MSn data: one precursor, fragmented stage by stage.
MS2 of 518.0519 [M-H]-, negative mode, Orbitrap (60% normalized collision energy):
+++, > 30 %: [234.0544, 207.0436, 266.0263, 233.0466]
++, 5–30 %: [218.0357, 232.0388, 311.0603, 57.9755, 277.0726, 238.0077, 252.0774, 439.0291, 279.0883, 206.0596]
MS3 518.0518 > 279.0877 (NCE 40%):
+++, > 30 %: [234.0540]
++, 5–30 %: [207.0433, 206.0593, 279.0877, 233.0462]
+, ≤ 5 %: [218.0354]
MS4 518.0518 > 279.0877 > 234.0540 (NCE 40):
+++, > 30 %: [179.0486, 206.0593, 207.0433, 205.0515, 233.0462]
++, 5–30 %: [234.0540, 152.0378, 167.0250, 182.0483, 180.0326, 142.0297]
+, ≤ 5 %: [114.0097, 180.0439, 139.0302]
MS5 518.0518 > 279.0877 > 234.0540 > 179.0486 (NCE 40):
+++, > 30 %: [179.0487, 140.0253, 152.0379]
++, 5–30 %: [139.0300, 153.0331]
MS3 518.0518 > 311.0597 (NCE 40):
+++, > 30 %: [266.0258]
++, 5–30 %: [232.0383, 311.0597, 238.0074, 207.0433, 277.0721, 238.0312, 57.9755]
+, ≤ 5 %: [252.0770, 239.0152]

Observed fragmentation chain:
C25H17ClN5O2S2- -(C10H6ClNS2)-> C15H11N4O2- -(C2H5O)-> C13H6N4O- -(C2HNO)-> C11H5N3-
Question: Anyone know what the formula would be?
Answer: C25H18ClN5O2S2
Question: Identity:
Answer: Capadenoson
Question: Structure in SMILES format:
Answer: N#Cc1c(N)nc(SCc2csc(-c3ccc(Cl)cc3)n2)c(C#N)c1-c1ccc(OCCO)cc1
